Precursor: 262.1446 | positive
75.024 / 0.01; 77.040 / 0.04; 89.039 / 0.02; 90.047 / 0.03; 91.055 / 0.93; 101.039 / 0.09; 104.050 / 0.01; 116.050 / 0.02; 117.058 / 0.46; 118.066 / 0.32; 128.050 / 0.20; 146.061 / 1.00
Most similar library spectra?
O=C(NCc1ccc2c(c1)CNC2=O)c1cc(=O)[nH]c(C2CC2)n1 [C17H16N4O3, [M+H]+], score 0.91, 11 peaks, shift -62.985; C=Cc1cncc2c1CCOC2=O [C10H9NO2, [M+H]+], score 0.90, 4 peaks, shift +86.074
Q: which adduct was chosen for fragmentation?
[M+H]+
Possible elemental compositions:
C15H19NO3 (+3.2 ppm), C13H21F2NS (+4.0 ppm), C13H16FN5 (-6.3 ppm), C12H23NO3S (-9.7 ppm); 10 CHNOPSFCl formulas within 10 ppm
Which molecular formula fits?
C15H19NO3
Elucidated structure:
CC(C)OCC(O)COc1cnc2ccccc2c1
Instrument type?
Bruker timsTOF Pro 2
CE:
60 eV
CCS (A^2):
164.7
